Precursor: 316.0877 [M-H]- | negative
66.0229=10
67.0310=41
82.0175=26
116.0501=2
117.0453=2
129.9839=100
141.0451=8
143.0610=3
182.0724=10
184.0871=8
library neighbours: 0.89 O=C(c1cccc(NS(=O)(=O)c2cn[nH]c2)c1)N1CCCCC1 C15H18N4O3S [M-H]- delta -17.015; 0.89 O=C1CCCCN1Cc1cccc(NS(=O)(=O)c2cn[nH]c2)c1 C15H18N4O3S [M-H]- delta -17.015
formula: C14H15N5O2S
fragments: 67.0310 C3H3N2-, 66.0229 C3H2N2-
smiles: Cc1cc(C)n(-c2ccccc2NS(=O)(=O)c2cn[nH]c2)n1
name: N-[2-(3,5-dimethyl-1H-pyrazol-1-yl)phenyl]-1H-pyrazole-4-sulfonamide
instrument: Bruker timsTOF Pro 2
collision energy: 40 eV
ccs: 169.9
